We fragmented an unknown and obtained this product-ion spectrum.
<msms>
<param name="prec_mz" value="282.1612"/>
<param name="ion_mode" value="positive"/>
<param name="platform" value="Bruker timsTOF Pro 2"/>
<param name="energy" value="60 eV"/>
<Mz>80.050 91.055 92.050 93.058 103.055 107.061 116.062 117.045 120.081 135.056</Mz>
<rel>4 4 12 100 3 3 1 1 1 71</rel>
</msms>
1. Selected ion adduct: [M+H]+
2. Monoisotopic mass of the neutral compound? 281.1528
3. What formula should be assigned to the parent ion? C17H20N3O+
4. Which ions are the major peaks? 135.056 C7H7N2O+, 93.058 C6H7N+, 92.050 C6H6N+, 91.055 C7H7+, 80.050 C5H6N+
5. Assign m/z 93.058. C6H7N+
6. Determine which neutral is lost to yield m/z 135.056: C10H13N
7. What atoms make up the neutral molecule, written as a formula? C17H19N3O
8. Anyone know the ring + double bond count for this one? 10
9. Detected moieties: urea, benzene ring, pyridine
10. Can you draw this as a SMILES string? c1(CNC(=O)NC2(c3ccccc3)CCC2)cccnc1
